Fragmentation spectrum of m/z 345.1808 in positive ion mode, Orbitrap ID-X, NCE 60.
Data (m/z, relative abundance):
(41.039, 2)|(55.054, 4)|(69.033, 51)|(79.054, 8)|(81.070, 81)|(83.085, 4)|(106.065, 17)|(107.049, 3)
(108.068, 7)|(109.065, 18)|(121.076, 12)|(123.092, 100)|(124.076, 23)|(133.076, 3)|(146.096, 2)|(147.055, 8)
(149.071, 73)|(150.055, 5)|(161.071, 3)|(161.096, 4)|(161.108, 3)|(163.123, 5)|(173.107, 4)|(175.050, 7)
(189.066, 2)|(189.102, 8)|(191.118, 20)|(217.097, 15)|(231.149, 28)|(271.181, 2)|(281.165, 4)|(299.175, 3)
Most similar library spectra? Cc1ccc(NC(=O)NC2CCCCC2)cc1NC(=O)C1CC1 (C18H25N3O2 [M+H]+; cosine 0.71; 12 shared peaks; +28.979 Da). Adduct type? [M+H]+. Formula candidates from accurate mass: C19H24N2O4 (-0.2 ppm), C12H24N8O2S (-2.2 ppm), C12H30ClN4O3P (-2.6 ppm), C14H27F3N2O2S (-2.9 ppm), C13H30Cl2N4O2 (-3.1 ppm); 27 CHNOPSFCl formulas within 5 ppm. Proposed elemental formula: C19H24N2O4. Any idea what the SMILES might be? Cc1c(NC(=O)C2CC2)cccc1NC(=O)C1CCCCC1C(=O)O.
